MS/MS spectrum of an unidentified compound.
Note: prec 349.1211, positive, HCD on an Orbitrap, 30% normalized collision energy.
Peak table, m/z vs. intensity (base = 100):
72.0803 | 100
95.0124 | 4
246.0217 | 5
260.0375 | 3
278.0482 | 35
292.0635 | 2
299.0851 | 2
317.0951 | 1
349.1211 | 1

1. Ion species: [M+H]+
2. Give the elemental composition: C17H20N2O4S
3. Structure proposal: COC(=O)c1c(NC(=O)c2ccco2)sc2c1CCN(C(C)C)C2
